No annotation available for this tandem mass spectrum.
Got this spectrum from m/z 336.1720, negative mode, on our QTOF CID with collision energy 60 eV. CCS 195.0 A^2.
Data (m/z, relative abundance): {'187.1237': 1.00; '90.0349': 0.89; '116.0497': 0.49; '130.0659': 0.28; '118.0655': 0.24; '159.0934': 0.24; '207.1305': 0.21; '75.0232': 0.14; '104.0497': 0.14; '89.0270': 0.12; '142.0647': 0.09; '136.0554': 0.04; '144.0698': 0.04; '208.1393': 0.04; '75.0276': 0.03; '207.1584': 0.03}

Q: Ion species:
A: [M-H]-
Q: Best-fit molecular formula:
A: C17H24FN3O3
Q: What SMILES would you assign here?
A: CCN1CCN(c2ccc(C(=O)N(C)CCC(=O)O)cc2F)CC1
